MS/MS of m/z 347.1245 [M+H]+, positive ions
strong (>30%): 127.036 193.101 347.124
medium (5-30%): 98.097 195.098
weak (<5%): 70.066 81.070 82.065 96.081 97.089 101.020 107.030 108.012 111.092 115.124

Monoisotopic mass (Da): 346.1163
Formulas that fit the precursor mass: C15H20F2N2O3S (+2.8 ppm), C14H19F5O4 (-9.0 ppm), C22H18O4 (-9.5 ppm), C12H22ClF3N4S (-9.7 ppm); 89 CHNOPSFCl formulas within 10 ppm
Deduce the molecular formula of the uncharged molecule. C15H20F2N2O3S
What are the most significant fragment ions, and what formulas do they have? 127.036 C7H5F2+; 98.097 C6H12N+
SMILES: CS(=O)(=O)NCC1CCCN(C(=O)Cc2cc(F)ccc2F)C1
Identify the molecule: N-({1-[2-(2,5-difluorophenyl)acetyl]piperidin-3-yl}methyl)methanesulfonamide
Instrument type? Bruker timsTOF Pro 2
Which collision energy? stepped 20/40/60 eV
CCS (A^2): 172.4
